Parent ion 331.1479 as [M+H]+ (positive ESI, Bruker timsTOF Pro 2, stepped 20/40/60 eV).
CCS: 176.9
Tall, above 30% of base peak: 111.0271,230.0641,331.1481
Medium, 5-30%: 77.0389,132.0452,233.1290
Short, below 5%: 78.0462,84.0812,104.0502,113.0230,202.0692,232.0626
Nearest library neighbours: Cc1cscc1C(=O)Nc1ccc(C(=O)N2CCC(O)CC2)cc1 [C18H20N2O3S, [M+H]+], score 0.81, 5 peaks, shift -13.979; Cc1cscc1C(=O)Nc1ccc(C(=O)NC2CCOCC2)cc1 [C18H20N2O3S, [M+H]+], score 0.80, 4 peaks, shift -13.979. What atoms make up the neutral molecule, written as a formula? C18H22N2O2S. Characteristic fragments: 84.0812 = tetrahydropyridinium (piperidine type), 77.0389 = phenyl. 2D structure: c1ccc(C(=O)N2CCCC(O)C2)cc1NCc1ccc(C)s1.
